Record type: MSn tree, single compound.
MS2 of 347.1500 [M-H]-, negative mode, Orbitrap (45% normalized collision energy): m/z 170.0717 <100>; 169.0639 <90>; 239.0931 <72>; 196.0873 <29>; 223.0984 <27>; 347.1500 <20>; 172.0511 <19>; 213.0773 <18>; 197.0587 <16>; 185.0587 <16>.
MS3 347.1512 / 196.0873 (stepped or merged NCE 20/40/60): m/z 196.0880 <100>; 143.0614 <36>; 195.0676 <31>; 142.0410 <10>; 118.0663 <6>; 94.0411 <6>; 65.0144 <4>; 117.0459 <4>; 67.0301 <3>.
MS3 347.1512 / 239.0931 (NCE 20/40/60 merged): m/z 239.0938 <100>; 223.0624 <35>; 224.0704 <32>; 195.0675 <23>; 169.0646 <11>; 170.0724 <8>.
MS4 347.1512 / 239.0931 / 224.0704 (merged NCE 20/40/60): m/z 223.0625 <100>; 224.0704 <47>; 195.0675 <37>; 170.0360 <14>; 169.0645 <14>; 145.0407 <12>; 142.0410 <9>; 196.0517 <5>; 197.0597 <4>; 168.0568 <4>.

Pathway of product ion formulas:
C20H19N4O2-, minus C7H8O gives C13H11N4O-, minus CH3 gives C12H8N4O-
Elemental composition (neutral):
C20H20N4O2
Elucidated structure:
CC(NC(=O)c1ccc(Nc2ncccn2)cc1)C(O)c1ccccc1
